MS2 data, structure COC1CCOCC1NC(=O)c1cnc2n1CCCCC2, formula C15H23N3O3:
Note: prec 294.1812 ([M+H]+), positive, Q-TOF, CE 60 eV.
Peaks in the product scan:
| m/z | rel. int. |
|---|---|
| 79.030 | 8 |
| 80.038 | 20 |
| 81.045 | 31 |
| 82.053 | 42 |
| 93.045 | 17 |
| 95.061 | 13 |
| 106.053 | 20 |
| 107.025 | 44 |
| 107.061 | 23 |
| 108.032 | 17 |
| 108.068 | 9 |
| 119.061 | 17 |
| 121.040 | 89 |
| 121.077 | 100 |
| 135.056 | 21 |
| 135.092 | 9 |
| 136.100 | 15 |
| 137.108 | 20 |
| 163.087 | 97 |
| 192.114 | 11 |
